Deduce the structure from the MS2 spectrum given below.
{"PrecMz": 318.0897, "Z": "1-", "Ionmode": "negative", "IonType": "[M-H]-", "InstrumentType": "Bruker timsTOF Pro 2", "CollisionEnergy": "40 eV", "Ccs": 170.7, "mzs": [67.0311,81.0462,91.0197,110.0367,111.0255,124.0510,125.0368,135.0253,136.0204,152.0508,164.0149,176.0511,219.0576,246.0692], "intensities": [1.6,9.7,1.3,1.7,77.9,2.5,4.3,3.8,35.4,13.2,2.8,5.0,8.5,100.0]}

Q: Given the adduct [M-H]-, what is the neutral mass? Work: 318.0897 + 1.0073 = 319.0970 Da.
Taking C15H14FN3O4 from the 62 candidates at 10 ppm (+0.4 ppm error, RDBE 10).
Explained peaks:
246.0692 C12H9FN3O2-, loss of C3H4O2
176.0511 C10H7FNO-, loss of C5H6N2O3
136.0204 C7H3FNO-, loss of C8H10N2O3
111.0255 C6H4FO-, loss of C9H9N3O3
81.0462 C4H5N2-, loss of C11H8FNO4
Annotated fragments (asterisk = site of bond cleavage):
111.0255 *Oc1ccc(F)cc1*
81.0462 *c1cnn(C)c1*
Everything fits Cn1ncc(C(=O)O)c1C(=O)NC1CCOc2ccc(F)cc21, a C15H14FN3O4 molecule.
